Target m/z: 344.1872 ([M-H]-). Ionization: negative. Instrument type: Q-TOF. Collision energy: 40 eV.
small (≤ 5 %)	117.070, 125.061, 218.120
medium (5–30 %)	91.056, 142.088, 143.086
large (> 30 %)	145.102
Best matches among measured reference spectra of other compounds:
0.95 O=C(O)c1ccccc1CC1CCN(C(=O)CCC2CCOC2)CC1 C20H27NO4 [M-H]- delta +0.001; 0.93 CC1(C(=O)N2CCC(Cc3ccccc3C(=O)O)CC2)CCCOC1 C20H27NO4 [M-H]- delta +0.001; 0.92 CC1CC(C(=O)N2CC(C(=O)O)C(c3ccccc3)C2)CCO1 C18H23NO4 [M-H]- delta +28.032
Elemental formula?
C20H27NO4
Peak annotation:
145.102 C11H13-, 143.086 C11H11-, 142.088 C7H12NO2-, 117.070 C9H9-, 91.056 C7H7-
Chemical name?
2-{[1-(2-methyloxane-4-carbonyl)piperidin-4-yl]methyl}benzoic acid
Putative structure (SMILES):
CC1CC(C(=O)N2CCC(Cc3ccccc3C(=O)O)CC2)CCO1
